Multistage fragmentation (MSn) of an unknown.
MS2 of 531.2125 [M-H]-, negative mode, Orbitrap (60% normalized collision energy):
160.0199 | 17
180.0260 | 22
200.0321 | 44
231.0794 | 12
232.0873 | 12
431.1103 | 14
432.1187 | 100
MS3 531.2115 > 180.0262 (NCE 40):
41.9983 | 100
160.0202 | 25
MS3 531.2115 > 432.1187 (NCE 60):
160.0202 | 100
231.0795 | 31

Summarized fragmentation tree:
C29H26F3N6O- -(C20H22FN5)-> C9H4F2NO-
formula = C29H27F3N6O
smiles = N1(Cc2ccc(NC(=O)c3ccc(C)c(C#Cc4cnc5ccnn5c4)c3)cc2C(F)(F)F)CCN(C)CC1
